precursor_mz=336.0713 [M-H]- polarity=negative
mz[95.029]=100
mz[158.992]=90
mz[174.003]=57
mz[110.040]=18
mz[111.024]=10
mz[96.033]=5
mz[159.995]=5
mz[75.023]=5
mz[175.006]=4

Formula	C16H16FNO4S
Fragments	174.003 C6H5FNO2S-, 158.992 C6H4FO2S-, 95.029 C6H4F-
Smiles	O=C(O)C(CCc1ccccc1)NS(=O)(=O)c1cccc(F)c1
Instrument	Bruker timsTOF Pro 2
Collision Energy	40 eV
Ccs	186.2
